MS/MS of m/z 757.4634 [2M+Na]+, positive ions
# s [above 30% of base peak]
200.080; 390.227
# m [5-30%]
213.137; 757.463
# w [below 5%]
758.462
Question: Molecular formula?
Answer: C21H29N5O
Question: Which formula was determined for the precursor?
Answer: C42H58N10NaO2+
Question: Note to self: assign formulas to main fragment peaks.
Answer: 390.227 C21H29N5NaO+; 213.137 C12H18N2Na+; 200.080 C9H11N3NaO+
Question: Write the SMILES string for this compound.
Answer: O=C(NCc1cn2c(n1)CCCC2)NCc1ccccc1N1CCCCC1
Question: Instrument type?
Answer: Bruker timsTOF Pro 2
Question: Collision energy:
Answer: stepped 20/40/60 eV
Question: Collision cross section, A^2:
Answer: 276.3
